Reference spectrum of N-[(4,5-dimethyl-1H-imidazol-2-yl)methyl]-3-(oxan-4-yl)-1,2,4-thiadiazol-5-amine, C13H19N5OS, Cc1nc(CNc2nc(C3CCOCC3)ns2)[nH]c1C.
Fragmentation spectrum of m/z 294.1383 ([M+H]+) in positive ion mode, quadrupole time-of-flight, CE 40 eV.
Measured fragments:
(109.077, 100) "C6H9N2+", (168.060, 28) "C7H10N3S+", (186.071, 16) "C7H12N3OS+", (156.060, 11) "C6H10N3S+", (126.038, 7), (92.050, 2) "C6H6N+", (114.038, 2), (140.028, 2) "C5H6N3S+"
Ion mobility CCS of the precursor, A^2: 167.8
